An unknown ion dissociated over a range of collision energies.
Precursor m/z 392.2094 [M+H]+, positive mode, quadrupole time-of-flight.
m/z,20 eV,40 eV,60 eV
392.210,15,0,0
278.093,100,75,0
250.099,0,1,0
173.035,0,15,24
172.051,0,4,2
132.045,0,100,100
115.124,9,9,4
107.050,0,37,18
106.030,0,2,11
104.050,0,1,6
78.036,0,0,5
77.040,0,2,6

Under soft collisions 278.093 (C16H12N3O2+) leads; under hard collisions 132.045 (C8H6NO+) leads.
1. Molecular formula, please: C22H25N5O2
2. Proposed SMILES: n1oc(-c2cccnc2)cc1C(=O)Nc1ccc(CN2CCN(CC)CC2)cc1
3. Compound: N-{4-[(4-ethylpiperazin-1-yl)methyl]phenyl}-5-(pyridin-3-yl)-1,2-oxazole-3-carboxamide
